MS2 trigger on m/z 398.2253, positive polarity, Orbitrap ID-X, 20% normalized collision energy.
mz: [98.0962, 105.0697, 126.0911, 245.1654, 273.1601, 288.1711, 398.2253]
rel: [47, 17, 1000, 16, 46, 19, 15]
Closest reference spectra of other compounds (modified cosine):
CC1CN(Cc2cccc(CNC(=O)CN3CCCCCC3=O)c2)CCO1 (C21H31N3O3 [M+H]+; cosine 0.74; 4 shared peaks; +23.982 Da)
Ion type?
[M+H]+
What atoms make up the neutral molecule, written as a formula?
C23H28FN3O2
What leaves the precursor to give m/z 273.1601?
C7H8FN
Sum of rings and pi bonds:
11
Resolved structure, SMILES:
Cc1ccc(CNC(=O)C2(C)CCN(C(=O)Nc3ccc(C)c(F)c3)CC2)cc1
Name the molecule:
N1-(3-FLUORO-4-METHYLPHENYL)-4-METHYL-N4-[(4-METHYLPHENYL)METHYL]PIPERIDINE-1,4-DICARBOXAMIDE
